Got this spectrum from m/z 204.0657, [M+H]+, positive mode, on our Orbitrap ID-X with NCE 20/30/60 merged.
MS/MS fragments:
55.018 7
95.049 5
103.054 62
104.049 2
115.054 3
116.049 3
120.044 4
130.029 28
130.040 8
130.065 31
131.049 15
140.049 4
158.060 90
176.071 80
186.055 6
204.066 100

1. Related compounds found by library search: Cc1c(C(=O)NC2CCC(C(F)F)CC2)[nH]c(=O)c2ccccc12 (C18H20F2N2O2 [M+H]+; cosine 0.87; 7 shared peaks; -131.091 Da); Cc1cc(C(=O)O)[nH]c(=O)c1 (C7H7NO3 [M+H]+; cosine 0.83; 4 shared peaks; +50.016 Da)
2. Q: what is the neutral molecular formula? C11H9NO3
3. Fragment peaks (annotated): 186.055 C11H8NO2+, 176.071 C10H10NO2+, 158.060 C10H8NO+, 140.049 C10H6N+, 130.065 C9H8N+, 116.049 C8H6N+
4. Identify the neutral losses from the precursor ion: H2O (water) to 186.055; CO (carbon monoxide) to 176.071; CH2O2 (formic acid (or H2O + CO)) to 158.060
5. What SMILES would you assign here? c12ccccc1c(C)c(C(=O)O)[nH]c2=O
